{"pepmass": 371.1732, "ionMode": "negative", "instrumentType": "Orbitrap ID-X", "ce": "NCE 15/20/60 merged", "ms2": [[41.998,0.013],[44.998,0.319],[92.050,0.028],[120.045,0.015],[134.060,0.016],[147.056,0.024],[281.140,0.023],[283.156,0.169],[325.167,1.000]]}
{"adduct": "[M+HCOO]-", "neutral_mass": "326.1743", "formula": "C18H22N4O2", "groups": "amide; benzene ring; piperidine; pyrazole", "smiles": "CC(=O)Nc1ccc(C(=O)N2CCCC(c3cnn(C)c3)C2)cc1"}
